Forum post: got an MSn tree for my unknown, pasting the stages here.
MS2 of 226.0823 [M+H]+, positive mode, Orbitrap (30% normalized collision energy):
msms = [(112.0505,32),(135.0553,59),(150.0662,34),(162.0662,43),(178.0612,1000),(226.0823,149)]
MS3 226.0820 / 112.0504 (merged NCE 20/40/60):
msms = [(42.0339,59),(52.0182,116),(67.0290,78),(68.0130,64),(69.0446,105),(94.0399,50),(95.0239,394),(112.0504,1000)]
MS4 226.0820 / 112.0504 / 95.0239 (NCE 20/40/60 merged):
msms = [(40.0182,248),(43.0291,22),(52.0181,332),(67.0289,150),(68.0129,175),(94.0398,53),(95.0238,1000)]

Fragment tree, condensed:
C9H12N3O4+, minus C5H6O3 gives C4H6N3O+, minus H3N gives C4H3N2O+
formula	C9H11N3O4
smiles	N=c1ccn2c(n1)OC1C(O)C(CO)OC12
